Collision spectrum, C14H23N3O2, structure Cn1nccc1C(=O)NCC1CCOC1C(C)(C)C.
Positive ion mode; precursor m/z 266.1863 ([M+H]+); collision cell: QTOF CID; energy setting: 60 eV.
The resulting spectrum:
strong (>30%): 109.0405 [C5H5N2O+]
medium (5-30%): 81.0450 [C4H5N2+] 83.0607 [C4H7N2+] 95.0611
weak (<5%): 82.0531 [C4H6N2+] 95.0246 [C4H3N2O+] 138.0675 [C6H8N3O+]
CCS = 170.0
